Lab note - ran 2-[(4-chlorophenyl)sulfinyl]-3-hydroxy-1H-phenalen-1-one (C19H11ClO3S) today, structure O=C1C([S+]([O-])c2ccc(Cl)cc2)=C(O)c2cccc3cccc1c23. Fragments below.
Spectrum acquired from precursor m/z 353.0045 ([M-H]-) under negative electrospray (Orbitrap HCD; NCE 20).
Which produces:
BEGIN PEAKS
126.9945 14
195.0435 9
226.0074 6
242.0025 15
305.0350 5
353.0020 100
END PEAKS
